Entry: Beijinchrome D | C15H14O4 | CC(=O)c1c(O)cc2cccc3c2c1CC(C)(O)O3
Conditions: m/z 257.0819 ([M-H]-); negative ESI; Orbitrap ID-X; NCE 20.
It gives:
- +++ (> 30 %): 239.0703 [C15H11O3-] / 257.0807 [C15H13O4-]
- ++ (5–30 %): 173.0604 [C11H9O2-] / 215.0705 [C13H11O3-]
